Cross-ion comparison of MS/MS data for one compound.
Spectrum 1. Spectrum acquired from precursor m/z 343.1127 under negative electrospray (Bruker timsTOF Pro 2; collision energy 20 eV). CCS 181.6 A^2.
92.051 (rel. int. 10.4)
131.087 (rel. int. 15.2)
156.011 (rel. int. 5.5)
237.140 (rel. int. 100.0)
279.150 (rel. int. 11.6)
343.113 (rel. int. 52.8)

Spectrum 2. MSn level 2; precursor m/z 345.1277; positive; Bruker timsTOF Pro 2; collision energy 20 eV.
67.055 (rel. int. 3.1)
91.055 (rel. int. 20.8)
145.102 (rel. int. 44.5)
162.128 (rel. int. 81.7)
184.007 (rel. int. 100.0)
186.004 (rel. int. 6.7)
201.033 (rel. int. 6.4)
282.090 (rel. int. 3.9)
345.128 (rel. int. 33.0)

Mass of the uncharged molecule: 344.1200 from 343.1127 as [M-H]-, 344.1204 from 345.1277 as [M+H]+.
{"formula": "C18H20N2O3S", "fragments": "from the [M-H]- precursor, 156.011 C6H6NO2S-; 131.087 C10H11-; 92.051 C6H6N-", "smiles": "O=C(CS(=O)(=O)c1ccccn1)NCC1(c2ccccc2)CCC1"}
